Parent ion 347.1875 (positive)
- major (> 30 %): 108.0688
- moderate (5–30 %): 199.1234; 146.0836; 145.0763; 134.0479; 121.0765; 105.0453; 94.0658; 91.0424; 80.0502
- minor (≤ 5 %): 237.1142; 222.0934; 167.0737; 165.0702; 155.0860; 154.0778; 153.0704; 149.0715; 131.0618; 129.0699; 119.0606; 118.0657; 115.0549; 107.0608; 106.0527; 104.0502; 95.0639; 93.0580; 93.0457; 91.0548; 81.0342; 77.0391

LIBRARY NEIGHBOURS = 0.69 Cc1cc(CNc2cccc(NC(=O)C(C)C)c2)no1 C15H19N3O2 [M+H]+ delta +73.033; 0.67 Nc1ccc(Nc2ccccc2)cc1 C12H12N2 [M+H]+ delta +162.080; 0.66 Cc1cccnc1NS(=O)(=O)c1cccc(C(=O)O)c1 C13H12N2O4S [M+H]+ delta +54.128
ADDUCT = [M+H]+
CANDIDATE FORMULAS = C10H27FN6O4S (+1.1 ppm), C13H24ClFN8 (+1.7 ppm), C21H22N4O (+2.5 ppm), C11H28F2N6S2 (+5.0 ppm), C13H29ClF2N4S (+9.5 ppm); 43 CHNOPSFCl formulas within 10 ppm
FORMULA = C21H22N4O
PRECURSOR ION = C21H23N4O+
FRAGMENTS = 146.0836 C9H10N2+, 145.0763 C9H9N2+, 121.0765 C7H9N2+, 108.0688 C6H8N2+, 105.0453 C6H5N2+, 94.0658 C6H8N+, 91.0424 C6H5N+, 80.0502 C5H6N+
SMILES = Cn1cc(C2CC2C(=O)Nc2cc(CCc3ccccc3)ccn2)cn1
INSTRUMENT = Bruker timsTOF Pro 2
COLLISION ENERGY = 60 eV
CCS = 192.8
